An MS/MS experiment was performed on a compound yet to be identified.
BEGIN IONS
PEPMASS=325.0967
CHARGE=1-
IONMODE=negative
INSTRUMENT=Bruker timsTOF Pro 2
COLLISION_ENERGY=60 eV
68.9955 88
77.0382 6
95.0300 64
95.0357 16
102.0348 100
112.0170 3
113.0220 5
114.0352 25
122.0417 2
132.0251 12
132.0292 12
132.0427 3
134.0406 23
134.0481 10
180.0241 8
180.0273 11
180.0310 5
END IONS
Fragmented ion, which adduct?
[M-H]-
What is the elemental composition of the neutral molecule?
C16H14F4N2O
Resolved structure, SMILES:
O=C(NCc1ccc(F)cc1)NC(c1ccccc1)C(F)(F)F
